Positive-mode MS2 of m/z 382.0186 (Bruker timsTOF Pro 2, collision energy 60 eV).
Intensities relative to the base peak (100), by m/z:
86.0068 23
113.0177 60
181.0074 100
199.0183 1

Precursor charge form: [M+H]+. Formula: C16H13Cl2N3O2S. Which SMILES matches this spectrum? O=C(c1cnc2n(c1=O)CCS2)N1CCc2c(Cl)cc(Cl)cc2C1.
